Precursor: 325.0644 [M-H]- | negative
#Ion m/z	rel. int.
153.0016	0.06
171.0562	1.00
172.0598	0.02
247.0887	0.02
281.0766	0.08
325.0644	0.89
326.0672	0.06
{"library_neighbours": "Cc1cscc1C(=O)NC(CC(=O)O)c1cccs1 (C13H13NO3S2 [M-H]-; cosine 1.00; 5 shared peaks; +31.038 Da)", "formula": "C17H14N2O3S", "precursor_ion": "C17H13N2O3S-", "fragments": "281.0766 C16H13N2OS-, 171.0562 C10H7N2O-, 153.0016 C7H5O2S-", "groups": "carboxylic acid; amide; benzene ring; pyridine; thiophene", "smiles": "O=C(O)CC(NC(=O)c1cncc2ccccc12)c1cccs1", "instrument": "Bruker timsTOF Pro 2", "collision_energy": "20 eV", "ccs": "178.5"}
